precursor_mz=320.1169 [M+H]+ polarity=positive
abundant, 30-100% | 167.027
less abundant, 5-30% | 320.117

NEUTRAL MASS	319.1088
FORMULA	C16H18ClN3O2
FRAGMENTS	167.027 C9H8ClO+
SMILES	Cc1noc(C2CCN(C(=O)c3cc(C)c(C)cc3Cl)C2)n1
NAME	5-[1-(2-chloro-4,5-dimethylbenzoyl)pyrrolidin-3-yl]-3-methyl-1,2,4-oxadiazole
INSTRUMENT	Bruker timsTOF Pro 2
COLLISION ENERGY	20 eV
CCS	173.6
